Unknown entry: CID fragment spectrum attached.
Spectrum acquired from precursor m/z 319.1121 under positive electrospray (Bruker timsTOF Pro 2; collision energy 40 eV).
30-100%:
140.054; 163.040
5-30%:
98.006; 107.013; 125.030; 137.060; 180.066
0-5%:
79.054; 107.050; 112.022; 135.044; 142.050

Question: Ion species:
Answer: [M+H]+
Question: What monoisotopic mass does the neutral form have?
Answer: 318.1038
Question: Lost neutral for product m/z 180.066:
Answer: C7H9NS
Question: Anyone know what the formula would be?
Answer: C16H18N2O3S
Question: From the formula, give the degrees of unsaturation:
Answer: 9
Question: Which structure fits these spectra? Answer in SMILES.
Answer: CCC(C)(NC(=O)c1cccc2c1OCCO2)c1nccs1
Question: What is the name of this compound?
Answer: N-[2-(1,3-thiazol-2-yl)butan-2-yl]-2,3-dihydro-1,4-benzodioxine-5-carboxamide
